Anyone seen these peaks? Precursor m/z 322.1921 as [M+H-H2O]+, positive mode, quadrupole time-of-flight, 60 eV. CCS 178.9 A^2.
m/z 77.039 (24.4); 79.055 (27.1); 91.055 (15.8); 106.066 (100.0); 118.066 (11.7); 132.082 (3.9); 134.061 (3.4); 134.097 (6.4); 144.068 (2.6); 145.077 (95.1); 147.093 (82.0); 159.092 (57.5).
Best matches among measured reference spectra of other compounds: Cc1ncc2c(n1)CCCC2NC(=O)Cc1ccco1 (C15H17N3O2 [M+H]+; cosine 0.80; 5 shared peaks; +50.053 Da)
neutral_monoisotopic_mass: 339.1947
Formulas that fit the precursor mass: C15H28F3N3S (-0.6 ppm), C20H25N3O2 (+2.1 ppm), C17H29ClF3N (+3.9 ppm), C12H30ClN7S (-5.3 ppm); 29 CHNOPSFCl formulas within 10 ppm
Predicted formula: C20H25N3O2
Any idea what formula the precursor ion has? C20H24N3O+
Assigned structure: CC(=O)Nc1ccc(C)cc1NCC(=O)N(c1ccccc1)C(C)C
State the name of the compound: 2-[(2-acetamido-5-methylphenyl)amino]-N-phenyl-N-(propan-2-yl)acetamide
